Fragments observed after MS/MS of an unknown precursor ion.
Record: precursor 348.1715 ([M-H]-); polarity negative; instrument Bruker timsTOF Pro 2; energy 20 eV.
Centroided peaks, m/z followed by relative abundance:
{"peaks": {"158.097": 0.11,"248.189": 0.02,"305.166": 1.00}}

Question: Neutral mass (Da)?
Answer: 349.1790
Question: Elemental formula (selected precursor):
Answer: C21H22N3O2-
Question: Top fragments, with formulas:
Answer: 305.166 C20H21N2O-; 158.097 C11H12N-
Question: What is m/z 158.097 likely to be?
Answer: C11H12N-
Question: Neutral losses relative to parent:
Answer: CHNO (isocyanic acid) to 305.166
Question: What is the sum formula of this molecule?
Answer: C21H23N3O2
Question: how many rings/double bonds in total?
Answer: 12
Question: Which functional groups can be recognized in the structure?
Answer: amide, benzene ring, indole
Question: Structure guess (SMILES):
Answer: Cn1cc(CCC(=O)NC(C)(C(N)=O)c2ccccc2)c2ccccc21
